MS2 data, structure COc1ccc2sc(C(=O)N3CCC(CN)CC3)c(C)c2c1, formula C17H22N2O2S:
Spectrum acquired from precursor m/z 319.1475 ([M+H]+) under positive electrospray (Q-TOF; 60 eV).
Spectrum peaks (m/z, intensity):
S >30%: [134.019	162.014]
M 5-30%: [177.038	205.032]
W <5%: [133.066	147.027]
